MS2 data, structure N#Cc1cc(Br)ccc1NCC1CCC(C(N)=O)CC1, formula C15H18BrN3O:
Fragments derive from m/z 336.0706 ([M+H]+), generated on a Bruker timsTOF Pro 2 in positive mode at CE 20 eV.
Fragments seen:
67.054	2	C5H7+
95.086	87	C7H11+
123.081	4	C8H11O+
140.107	43	C8H14NO+
208.970	26	C8H6BrN2+
212.131	3	C14H16N2+
291.050	100	C14H16BrN2+
319.046	2	C15H16BrN2O+
321.045	3	C14H16BrN3O+
336.069	5	C15H19BrN3O+
